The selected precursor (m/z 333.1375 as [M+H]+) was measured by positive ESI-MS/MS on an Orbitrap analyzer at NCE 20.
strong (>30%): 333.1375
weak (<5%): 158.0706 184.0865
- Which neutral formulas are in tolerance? C16H20N4O2S (-1.4 ppm), C9H23ClFN6O2P (+2.9 ppm), C12H23ClF2N2O4 (-3.7 ppm), C13H21FN4O3S (-4.9 ppm), C11H24O11 (-4.9 ppm); 30 CHNOPSFCl formulas within 5 ppm
- What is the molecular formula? C16H20N4O2S
- What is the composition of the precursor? C16H21N4O2S+
- Connectivity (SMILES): C1(CN(C)S(=O)(=O)C2CC2)CN(c2ncnc3ccccc23)C1
